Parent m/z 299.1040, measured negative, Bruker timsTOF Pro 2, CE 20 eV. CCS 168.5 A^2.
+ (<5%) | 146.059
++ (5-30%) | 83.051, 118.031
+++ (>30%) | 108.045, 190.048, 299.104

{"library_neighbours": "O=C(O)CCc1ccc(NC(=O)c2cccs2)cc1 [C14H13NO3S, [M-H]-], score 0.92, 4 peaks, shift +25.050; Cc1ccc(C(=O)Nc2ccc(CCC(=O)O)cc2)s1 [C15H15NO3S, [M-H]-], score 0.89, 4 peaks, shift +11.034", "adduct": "[M-H]-", "neutral_mass": "300.1110", "formula": "C16H16N2O4", "fragments": "118.031 C7H4NO-; 108.045 C6H6NO-", "smiles": "O=C(O)CCc1ccc(NC(=O)c2cc(C3CC3)on2)cc1"}
